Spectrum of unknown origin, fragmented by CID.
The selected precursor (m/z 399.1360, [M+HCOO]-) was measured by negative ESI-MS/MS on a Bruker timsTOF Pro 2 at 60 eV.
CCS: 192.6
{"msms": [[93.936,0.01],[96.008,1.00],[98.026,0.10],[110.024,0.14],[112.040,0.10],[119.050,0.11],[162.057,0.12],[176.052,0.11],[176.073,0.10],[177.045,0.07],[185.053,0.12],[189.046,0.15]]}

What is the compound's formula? C20H19FN2O3. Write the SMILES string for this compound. C(=O)(CN1C(=O)C2C3C=CC(C3)C2C1=O)NC1(c2ccc(F)cc2)CC1.
